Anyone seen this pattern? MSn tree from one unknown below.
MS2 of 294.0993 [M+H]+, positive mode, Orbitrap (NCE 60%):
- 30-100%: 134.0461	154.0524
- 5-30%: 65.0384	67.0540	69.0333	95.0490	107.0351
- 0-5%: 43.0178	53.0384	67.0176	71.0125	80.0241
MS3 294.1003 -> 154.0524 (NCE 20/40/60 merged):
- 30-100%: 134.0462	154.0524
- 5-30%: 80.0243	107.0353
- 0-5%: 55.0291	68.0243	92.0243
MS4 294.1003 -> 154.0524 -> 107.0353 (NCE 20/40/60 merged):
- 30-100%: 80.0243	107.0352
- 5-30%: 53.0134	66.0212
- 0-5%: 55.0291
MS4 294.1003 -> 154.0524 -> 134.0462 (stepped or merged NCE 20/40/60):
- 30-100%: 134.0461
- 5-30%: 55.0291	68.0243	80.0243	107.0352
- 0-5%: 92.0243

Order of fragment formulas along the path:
C12H13FN5O3+ -(C7H8O3)-> C5H5FN5+ -(CH2FN)-> C4H3N4+
C12H13FN5O3+ -(C7H8O3)-> C5H5FN5+ -(FH)-> C5H4N5+
1. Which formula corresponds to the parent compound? C12H12FN5O3
2. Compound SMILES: C#CC1(CO)OC(n2cnc3c(N)nc(F)nc32)CC1O
3. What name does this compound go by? Islatravir
